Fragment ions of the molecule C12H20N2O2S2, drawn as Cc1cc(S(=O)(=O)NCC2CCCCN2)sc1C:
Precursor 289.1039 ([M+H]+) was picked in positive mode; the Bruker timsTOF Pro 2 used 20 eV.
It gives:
big peaks [> 30 %]: 177.070,289.104. mid-size peaks [5–30 %]: 84.081,98.097.
